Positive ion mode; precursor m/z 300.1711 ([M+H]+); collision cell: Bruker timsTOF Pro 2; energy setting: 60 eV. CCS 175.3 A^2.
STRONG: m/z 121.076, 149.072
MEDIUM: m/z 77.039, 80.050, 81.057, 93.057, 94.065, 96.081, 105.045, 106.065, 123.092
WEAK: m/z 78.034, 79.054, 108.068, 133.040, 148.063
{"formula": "C17H21N3O2", "name": "3-(2,6-dimethylpyridin-3-yl)-1-[(2S)-1-hydroxy-3-phenylpropan-2-yl]urea", "smiles": "Cc1ccc(NC(=O)NC(CO)Cc2ccccc2)c(C)n1"}
